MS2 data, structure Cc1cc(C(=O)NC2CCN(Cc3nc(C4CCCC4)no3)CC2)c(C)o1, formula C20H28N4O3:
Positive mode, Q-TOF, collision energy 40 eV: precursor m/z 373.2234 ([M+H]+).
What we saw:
S, above 30% of base peak: [123.045]
M, 5-30%: [192.103	235.145]
